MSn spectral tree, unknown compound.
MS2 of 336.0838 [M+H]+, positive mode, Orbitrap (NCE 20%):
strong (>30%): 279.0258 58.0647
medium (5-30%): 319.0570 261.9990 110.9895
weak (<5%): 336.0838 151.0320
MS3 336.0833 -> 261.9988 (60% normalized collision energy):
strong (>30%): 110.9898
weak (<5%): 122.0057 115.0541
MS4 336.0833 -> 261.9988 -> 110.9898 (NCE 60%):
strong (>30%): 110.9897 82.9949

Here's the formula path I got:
C15H18N3O2S2+ -(C3H10N2)-> C12H8NO2S2+ -(C7H5NOS)-> C5H3OS+
Neutral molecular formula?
C15H17N3O2S2
Structure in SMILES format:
c1(C(N)=O)c(NC(=O)c2cccs2)sc2c1CCN(CC)C2
